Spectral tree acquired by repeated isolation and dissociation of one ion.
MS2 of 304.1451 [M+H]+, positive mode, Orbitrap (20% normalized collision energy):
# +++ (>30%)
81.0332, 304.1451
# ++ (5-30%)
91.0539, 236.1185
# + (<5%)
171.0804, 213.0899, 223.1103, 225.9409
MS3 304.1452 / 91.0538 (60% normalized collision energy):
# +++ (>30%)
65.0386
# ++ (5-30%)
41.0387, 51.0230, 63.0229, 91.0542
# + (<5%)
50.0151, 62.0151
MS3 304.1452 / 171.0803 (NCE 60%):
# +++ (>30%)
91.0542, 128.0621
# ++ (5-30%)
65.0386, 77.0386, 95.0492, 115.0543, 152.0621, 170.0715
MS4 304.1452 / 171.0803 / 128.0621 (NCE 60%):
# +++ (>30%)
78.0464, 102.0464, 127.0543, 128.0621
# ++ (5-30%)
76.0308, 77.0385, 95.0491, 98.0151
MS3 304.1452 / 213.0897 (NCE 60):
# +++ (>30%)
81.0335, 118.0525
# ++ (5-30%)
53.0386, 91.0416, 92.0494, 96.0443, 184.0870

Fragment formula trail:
C19H18N3O+, minus C12H11N3O gives C7H7+
C19H18N3O+, minus C7H7 gives C12H11N3O+
1. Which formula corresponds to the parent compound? C19H17N3O
2. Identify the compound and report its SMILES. c1ccc(Cn2c(NCc3ccco3)nc3ccccc32)cc1
